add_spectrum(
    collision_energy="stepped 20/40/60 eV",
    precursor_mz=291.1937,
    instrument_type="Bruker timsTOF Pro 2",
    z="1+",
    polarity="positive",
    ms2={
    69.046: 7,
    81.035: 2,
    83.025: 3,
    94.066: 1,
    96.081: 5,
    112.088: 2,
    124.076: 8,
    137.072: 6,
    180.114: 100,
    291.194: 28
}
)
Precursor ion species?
[M+H]+
Calculate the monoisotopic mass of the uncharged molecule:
290.1855
Composition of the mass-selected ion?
C14H23N6O+
Q: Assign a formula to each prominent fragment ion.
180.114 C9H14N3O+, 137.072 C7H9N2O+, 124.076 C7H10NO+, 96.081 C6H10N+, 69.046 C3H5N2+
m/z 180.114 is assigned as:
C9H14N3O+
m/z 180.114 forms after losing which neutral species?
C5H9N3
Formula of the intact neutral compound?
C14H22N6O
Equivalents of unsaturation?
7
Identify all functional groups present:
tertiary amine, piperidine
Enter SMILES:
c1(C)noc(C2CCCN(Cc3nnc(C)n3CC)C2)n1
